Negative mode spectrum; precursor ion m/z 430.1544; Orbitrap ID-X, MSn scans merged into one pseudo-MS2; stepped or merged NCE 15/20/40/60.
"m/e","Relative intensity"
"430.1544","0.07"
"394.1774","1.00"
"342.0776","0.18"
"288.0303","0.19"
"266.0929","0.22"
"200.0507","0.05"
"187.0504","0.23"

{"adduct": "[M+Cl]-", "fragments": "394.1774 C22H24N3O4-; 266.0929 C15H12N3O2-", "neutral_losses": "ClH (hydrogen chloride) to 394.1774", "formula": "C22H25N3O4", "rdbe": "12", "smiles": "N(C(=O)c1cccnc1)c1cccc(C(=O)NC2CC(OCC)C23CCCO3)c1"}
